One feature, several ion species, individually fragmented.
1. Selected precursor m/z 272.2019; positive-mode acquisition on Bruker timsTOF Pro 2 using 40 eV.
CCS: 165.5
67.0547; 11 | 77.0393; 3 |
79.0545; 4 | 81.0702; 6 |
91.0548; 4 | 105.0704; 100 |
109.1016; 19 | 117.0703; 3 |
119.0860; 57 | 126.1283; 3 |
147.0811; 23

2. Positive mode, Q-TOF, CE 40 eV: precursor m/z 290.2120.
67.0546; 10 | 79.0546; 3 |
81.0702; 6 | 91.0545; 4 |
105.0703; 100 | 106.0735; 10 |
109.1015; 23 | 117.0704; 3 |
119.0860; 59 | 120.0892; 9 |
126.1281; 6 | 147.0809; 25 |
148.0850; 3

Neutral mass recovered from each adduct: 289.2052 from 272.2019 as [M+H-H2O]+, 289.2047 from 290.2120 as [M+H]+.
formula: C18H27NO2
fragments: from the [M+H]+ precursor, 147.0809 C10H11O+, 119.0860 C9H11+, 109.1015 C8H13+, 105.0703 C8H9+, 67.0546 C5H7+
smiles: Cc1ccc(CCC(=O)NCC2(C)CCCCC2O)cc1
